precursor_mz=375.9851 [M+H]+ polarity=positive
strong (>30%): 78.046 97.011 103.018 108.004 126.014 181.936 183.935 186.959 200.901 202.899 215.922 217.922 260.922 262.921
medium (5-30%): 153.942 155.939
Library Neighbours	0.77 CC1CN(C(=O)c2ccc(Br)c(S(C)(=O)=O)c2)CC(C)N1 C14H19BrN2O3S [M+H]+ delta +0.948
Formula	C13H14BrNO5S
Smiles	CS(=O)(=O)c1cc(C(=O)N2CCC(C(=O)O)C2)ccc1Br
Instrument	Bruker timsTOF Pro 2
Collision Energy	60 eV
Ccs	176.6
